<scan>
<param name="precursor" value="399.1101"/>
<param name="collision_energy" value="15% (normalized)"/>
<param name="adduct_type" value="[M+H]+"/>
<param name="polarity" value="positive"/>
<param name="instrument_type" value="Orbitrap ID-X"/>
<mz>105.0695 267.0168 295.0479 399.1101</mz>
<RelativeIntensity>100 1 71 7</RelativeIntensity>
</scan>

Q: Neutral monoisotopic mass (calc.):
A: 398.1033
Q: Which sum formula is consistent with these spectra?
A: C21H19ClN2O4
Q: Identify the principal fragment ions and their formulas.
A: 295.0479 C13H12ClN2O4+, 105.0695 C8H9+
Q: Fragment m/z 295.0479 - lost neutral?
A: C8H8
Q: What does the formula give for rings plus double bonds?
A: 13
Q: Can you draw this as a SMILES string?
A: c1(OCc2ccc(C)cc2)cc(=O)n(-c2ccccc2Cl)nc1C(=O)OCC
